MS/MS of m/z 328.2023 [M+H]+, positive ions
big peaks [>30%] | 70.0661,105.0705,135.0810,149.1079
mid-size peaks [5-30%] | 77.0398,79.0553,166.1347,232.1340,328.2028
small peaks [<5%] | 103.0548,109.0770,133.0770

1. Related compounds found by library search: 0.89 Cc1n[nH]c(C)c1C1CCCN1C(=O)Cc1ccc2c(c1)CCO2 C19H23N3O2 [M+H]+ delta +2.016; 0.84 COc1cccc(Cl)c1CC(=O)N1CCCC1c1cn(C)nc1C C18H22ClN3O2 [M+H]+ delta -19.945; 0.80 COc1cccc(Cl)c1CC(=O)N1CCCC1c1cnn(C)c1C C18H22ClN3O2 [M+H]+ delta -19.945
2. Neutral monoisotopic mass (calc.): 327.1947
3. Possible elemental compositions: C19H25N3O2 (+1.1 ppm), C17H30NO3P (-4.0 ppm), C13H27F2N3O4 (-5.9 ppm), C14H31FNO4P (-7.5 ppm); 27 CHNOPSFCl formulas within 10 ppm
4. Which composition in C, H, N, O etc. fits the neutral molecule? C19H25N3O2
5. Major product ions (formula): 166.1347 C9H16N3+; 149.1079 C9H13N2+; 135.0810 C9H11O+; 105.0705 C8H9+; 70.0661 C4H8N+
6. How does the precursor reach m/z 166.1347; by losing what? C10H10O2
7. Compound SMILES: COc1ccc(C)cc1CC(=O)N1CCCC1c1c(C)n[nH]c1C
8. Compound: 1-[2-(3,5-dimethyl-1H-pyrazol-4-yl)pyrrolidin-1-yl]-2-(2-methoxy-5-methylphenyl)ethan-1-one
9. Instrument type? Bruker timsTOF Pro 2
10. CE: stepped 20/40/60 eV
11. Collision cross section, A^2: 175.4
